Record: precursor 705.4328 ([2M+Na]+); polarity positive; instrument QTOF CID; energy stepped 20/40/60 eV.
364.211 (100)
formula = C19H27N5O
